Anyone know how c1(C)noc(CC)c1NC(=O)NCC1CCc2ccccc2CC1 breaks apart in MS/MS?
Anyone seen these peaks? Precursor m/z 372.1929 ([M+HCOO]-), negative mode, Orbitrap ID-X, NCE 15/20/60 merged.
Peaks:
41.998  108 "CNO-" | 44.998  699 | 72.045  37 "C3H6NO-"
84.045  76 "C4H6NO-" | 125.072  49 "C6H9N2O-" | 256.122  33 "C15H16N2O2-"
285.161  477 "C17H21N2O2-" | 297.148  27 | 317.150  40
326.187  1000 "C19H24N3O2-" | 372.193  51
